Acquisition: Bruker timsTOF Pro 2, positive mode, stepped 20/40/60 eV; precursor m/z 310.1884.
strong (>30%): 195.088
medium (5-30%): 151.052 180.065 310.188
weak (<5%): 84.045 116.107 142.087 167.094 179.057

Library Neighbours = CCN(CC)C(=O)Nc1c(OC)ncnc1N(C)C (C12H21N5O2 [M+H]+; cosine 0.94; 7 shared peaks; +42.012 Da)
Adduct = [M+H]+
Neutral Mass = 309.1801
Formula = C14H23N5O3
Smiles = COc1ncnc(N(C)C)c1NC(=O)N1CC(C)OC(C)C1
